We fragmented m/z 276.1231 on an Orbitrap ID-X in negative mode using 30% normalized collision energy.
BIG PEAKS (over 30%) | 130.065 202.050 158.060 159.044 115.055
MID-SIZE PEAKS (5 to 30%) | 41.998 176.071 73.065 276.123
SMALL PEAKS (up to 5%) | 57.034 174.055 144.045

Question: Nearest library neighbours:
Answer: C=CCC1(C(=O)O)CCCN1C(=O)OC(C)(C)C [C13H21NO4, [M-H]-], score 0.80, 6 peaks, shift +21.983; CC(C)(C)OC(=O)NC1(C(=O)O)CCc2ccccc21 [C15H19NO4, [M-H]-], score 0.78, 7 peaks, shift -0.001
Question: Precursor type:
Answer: [M-H]-
Question: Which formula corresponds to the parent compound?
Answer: C15H19NO4
Question: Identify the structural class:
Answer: Tetrahydroisoquinolines
Question: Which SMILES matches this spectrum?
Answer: CC(C)(C)OC(=O)N1Cc2ccccc2CC1C(=O)O
Question: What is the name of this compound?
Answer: Boc-D-Tic-OH
